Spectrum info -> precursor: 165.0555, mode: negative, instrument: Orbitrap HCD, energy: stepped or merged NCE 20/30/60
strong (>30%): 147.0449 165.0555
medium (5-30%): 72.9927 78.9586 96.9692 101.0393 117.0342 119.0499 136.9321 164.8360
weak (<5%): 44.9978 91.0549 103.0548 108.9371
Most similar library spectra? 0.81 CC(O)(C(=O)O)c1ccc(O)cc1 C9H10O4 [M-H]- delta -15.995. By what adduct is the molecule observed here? [M-H]-. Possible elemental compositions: C7H12F2S (0.0 ppm), C9H10O3 (-1.3 ppm), C4H11ClN4O (+3.8 ppm). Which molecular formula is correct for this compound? C9H10O3. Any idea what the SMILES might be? O=C(O)C(O)Cc1ccccc1. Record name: DL-3-Phenyllactic acid. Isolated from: Grosmannia huntii, Grosmannia crassivaginata.
